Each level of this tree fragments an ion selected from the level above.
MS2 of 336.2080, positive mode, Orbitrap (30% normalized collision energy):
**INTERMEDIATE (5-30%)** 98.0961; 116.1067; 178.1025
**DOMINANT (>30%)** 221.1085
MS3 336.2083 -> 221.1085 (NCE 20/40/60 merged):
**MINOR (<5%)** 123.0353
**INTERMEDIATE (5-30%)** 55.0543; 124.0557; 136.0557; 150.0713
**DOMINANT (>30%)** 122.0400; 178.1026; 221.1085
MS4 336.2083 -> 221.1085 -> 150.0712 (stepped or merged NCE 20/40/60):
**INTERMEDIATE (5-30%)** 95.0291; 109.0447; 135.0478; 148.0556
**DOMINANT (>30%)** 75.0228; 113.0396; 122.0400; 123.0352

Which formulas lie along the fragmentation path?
C18H27FN3O2+ -(C6H13NO)-> C12H14FN2O+ -(C3H5NO)-> C9H9FN+
adduct	[M+H]+
formula	C18H26FN3O2
smiles	CC(O)C1CCN(C(=O)NC2CCCN(c3ccccc3F)C2)C1
